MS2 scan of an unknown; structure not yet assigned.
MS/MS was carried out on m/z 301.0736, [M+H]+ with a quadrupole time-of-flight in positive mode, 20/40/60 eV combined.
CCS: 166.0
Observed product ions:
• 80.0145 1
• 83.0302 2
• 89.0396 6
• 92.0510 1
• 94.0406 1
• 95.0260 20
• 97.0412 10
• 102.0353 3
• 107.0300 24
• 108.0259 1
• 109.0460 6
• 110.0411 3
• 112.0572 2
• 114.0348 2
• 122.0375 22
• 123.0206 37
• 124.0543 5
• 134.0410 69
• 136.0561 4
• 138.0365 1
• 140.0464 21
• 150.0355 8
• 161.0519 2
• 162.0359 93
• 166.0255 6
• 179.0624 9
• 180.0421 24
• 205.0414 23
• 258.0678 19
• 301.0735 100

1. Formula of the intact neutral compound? C14H9FN4O3
2. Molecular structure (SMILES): O=C(Nc1cc(-c2ccccc2F)no1)c1ccc(=O)[nH]n1
3. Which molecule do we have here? N-[3-(2-fluorophenyl)-1,2-oxazol-5-yl]-6-oxo-1,6-dihydropyridazine-3-carboxamide
